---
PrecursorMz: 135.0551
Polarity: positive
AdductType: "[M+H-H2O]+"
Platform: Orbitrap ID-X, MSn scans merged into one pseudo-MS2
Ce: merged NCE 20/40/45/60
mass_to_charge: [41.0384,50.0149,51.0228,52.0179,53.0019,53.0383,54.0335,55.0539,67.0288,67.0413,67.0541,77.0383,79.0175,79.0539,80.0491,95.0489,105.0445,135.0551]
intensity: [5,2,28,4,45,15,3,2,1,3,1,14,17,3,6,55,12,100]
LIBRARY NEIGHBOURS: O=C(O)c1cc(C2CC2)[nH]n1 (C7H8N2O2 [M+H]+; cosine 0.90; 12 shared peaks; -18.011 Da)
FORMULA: C7H8N2O2
PRECURSOR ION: C7H7N2O+
SMILES: O=C(O)c1cc2n(n1)CCC2
